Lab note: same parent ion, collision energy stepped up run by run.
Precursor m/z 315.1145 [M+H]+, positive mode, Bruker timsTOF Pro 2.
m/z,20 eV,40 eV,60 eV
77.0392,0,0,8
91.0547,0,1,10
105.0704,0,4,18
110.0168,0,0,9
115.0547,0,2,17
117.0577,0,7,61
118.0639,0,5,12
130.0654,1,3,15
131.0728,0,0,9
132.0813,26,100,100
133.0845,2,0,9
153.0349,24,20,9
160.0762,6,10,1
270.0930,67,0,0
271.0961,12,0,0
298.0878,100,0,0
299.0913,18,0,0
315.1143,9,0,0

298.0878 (C17H13FNO3+) dominates at low energy and 132.0813 (C9H10N+) at high energy.
Formula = C17H15FN2O3
Smiles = NC(=O)c1c(F)cccc1OCC(=O)N1CCc2ccccc21
